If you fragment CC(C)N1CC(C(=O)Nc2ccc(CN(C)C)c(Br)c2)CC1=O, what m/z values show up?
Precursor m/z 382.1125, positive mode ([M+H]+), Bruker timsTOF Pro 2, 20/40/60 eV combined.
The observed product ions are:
mz[183.976]=1.00 [C7H7BrN+]
mz[337.055]=0.95 [C15H18BrN2O2+]
mz[265.982]=0.18 [C11H9BrNO2+]
mz[382.113]=0.18 [C17H25BrN3O2+]
mz[237.986]=0.13 [C10H9BrNO+]
mz[84.045]=0.09 [C4H6NO+]
CCS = 180.9
